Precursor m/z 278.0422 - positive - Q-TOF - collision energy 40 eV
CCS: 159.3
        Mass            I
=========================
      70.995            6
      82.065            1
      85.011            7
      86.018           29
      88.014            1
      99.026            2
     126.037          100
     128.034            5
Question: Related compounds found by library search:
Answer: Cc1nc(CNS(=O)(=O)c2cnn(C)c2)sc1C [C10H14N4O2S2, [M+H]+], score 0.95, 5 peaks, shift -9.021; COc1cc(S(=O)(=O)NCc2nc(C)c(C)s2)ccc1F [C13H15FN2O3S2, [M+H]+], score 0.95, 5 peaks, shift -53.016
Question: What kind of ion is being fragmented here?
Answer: [M+H]+
Question: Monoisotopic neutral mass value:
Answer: 277.0344
Question: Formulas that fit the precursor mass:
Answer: C6H10F3N3O4S (+1.8 ppm), C12H11N3OS2 (+2.1 ppm), C6H14Cl2FN5S (+6.6 ppm), C16H7NO4 (-9.3 ppm), C7H9FN5O4P (-9.7 ppm); 48 CHNOPSFCl formulas within 10 ppm
Question: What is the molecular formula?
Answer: C12H11N3OS2
Question: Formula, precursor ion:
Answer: C12H12N3OS2+
Question: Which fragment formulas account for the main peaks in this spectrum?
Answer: 126.037 C6H8NS+
Question: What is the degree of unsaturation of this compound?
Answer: 9
Question: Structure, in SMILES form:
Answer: Cc1nc(Cn2cnc3sccc3c2=O)sc1C
